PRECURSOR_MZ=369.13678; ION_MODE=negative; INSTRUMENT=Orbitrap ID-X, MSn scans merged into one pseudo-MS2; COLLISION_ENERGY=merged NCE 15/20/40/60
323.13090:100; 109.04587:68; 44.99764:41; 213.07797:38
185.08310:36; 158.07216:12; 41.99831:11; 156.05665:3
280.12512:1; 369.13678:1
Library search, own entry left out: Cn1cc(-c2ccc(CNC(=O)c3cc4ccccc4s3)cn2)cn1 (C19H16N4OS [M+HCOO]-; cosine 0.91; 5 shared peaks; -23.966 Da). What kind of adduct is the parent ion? [M+HCOO]-. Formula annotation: C18H17FN4O. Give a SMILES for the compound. Cn1nccc1-c1cncc(CNC(=O)Cc2ccc(F)cc2)c1.
